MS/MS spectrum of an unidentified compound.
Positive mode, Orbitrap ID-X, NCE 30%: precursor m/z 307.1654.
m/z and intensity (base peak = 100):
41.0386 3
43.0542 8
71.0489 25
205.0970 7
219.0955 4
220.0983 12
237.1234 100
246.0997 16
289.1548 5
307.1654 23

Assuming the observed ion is [M+H]+, M is 307.1654 - 1.0073 = 306.1581 Da.
Exam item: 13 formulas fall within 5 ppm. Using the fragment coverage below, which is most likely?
C16H22N2O4 +0.5 ppm, 91%
C14H24F2N2OS +1.3 ppm, 87%
C11H23ClN6O2 +3.3 ppm, 84%
C10H23N6O3P +3.9 ppm, 88%
Final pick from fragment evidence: C16H22N2O4, at +0.5 ppm, RDBE 7.
Taking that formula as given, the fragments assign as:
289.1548 C16H21N2O3+, loss of water (H2O)
246.0997 C13H14N2O3+, loss of C3H9O
237.1234 C12H17N2O3+, loss of C4H6O
205.0970 C11H13N2O2+, loss of C5H10O2
71.0489 C4H7O+, loss of C12H16N2O3
43.0542 C3H7+, loss of C13H16N2O4
The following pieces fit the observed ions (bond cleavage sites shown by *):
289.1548 *CCN(CC*)c1ccc(C(=O)OC)cc1NC(=O)CCC
246.0997 *CC(=O)Nc1cc(C(*)=O)ccc1N1CCOCC1
237.1234 *Nc1cc(C(=O)OC)ccc1N1CCOCC1
71.0489 *C(=O)CCC
These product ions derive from CCCC(=O)Nc1cc(C(=O)OC)ccc1N1CCOCC1, molecular formula C16H22N2O4.
